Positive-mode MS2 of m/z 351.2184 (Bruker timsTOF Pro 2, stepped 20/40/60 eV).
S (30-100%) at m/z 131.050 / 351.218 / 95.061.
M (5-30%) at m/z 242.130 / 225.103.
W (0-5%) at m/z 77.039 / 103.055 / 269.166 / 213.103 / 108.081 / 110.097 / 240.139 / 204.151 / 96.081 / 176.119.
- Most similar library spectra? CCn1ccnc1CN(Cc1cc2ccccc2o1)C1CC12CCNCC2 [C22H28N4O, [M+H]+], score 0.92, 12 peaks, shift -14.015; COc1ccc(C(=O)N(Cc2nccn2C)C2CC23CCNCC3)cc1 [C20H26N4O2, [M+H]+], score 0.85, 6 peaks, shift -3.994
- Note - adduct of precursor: [M+H]+
- Neutral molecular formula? C21H26N4O
- Are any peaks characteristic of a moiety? 77.039 = phenyl
- Notes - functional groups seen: secondary amine; tertiary amine; benzene ring; piperidine; furan; imidazole
- Which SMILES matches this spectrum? Cn1ccnc1CN(Cc1cc2ccccc2o1)C1CC12CCNCC2
